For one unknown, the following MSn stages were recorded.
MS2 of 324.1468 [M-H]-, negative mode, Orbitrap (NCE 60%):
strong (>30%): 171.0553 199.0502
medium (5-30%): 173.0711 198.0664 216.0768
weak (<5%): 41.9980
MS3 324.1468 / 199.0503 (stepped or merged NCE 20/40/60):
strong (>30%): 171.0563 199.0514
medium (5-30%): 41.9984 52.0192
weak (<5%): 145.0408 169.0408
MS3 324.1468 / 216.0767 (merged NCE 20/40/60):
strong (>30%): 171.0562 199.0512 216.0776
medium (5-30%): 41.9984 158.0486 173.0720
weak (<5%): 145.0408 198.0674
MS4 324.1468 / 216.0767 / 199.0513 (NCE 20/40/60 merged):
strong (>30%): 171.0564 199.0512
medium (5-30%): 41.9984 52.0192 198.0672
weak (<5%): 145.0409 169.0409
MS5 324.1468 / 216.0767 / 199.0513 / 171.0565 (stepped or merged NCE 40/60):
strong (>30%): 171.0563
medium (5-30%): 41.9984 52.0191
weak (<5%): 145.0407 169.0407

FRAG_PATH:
C17H18N5O2-, minus C6H11N3 gives C11H7N2O2-
C17H18N5O2-, minus C6H8N2 gives C11H10N3O2-, minus H3N gives C11H7N2O2-, minus CO gives C10H7N2O-
Question: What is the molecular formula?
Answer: C17H19N5O2
Question: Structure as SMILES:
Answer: Cc1n[nH]c(C)c1CNC(=O)CCc1nc(=O)c2ccccc2[nH]1
